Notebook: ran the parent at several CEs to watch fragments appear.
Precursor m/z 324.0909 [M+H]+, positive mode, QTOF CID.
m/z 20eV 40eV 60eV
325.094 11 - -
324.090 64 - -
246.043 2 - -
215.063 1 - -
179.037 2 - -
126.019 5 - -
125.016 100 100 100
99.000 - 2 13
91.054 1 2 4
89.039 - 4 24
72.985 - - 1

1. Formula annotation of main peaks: 125.016 C7H6Cl+, 89.039 C7H5+
2. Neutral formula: C18H14ClN3O
3. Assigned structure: c1(NCc2ccccc2Cl)oc(Cc2ccccc2)nc1C#N
